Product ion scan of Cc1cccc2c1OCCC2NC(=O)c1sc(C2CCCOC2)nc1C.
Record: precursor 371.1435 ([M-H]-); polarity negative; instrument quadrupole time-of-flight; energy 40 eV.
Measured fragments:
70.9965	100
107.0504	28
132.0456	7
134.0602	5
182.0647	38
300.1071	8
343.1107	3
Collision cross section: 201.2
